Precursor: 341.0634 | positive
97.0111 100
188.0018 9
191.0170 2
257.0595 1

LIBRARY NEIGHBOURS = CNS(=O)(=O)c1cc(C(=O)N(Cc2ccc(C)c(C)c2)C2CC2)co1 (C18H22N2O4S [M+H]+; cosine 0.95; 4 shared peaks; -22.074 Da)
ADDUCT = [M+H]+
CANDIDATE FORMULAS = C9H17ClF3N2O4P (-1.6 ppm), C14H16N2O4S2 (+2.9 ppm), C19H16O2S2 (-9.0 ppm); 120 CHNOPSFCl formulas within 10 ppm
FORMULA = C14H16N2O4S2
FRAGMENTS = 188.0018 C6H6NO4S+; 97.0111 C5H5S+
SMILES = CNS(=O)(=O)c1cc(C(=O)N(Cc2ccsc2)C2CC2)co1
NAME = N-cyclopropyl-5-(methylsulfamoyl)-N-[(thiophen-3-yl)methyl]furan-3-carboxamide
INSTRUMENT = Bruker timsTOF Pro 2
COLLISION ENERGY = 20/40/60 eV combined
CCS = 246.8
